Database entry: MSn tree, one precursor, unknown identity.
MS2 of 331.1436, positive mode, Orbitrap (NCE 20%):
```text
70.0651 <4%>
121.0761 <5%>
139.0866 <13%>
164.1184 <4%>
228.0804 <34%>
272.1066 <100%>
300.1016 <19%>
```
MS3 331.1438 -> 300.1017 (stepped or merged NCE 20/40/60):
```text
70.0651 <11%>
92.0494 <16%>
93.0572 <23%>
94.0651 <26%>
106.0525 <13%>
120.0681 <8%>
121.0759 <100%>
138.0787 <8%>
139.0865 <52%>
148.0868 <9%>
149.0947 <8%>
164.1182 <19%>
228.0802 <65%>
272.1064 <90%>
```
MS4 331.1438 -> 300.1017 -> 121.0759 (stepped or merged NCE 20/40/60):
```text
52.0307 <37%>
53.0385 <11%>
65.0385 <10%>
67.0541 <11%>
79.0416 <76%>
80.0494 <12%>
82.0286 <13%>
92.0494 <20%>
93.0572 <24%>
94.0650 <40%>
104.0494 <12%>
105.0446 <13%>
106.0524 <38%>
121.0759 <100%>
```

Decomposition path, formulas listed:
C13H23N4O4S+ -(CH5N)-> C12H18N3O4S+ -(C5H9NO4S)-> C7H9N2+
{"adduct": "[M+H]+", "formula": "C13H22N4O4S", "smiles": "CCOCCNS(=O)(=O)c1cccc(N(C)CC(=O)NC)n1"}
